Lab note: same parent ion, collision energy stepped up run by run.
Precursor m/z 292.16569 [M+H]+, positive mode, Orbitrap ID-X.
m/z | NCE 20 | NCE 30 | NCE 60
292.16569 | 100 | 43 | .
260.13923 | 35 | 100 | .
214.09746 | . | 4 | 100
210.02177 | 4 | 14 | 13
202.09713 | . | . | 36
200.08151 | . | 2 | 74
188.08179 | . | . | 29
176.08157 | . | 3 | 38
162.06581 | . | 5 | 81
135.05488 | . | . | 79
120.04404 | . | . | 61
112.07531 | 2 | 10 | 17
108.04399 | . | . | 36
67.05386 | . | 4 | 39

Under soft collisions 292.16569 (C15H22N3O3+) leads; under hard collisions 214.09746 (C12H12N3O+) leads.
FRAGMENTS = 260.13923 C14H18N3O2+, 214.09746 C12H12N3O+, 202.09713 C11H12N3O+, 200.08151 C11H10N3O+, 188.08179 C10H10N3O+, 176.08157 C9H10N3O+, 162.06581 C8H8N3O+, 135.05488 C7H7N2O+
FORMULA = C15H21N3O3
SMILES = COC1(CNc2cc(C)nc3onc(C)c23)CCOCC1
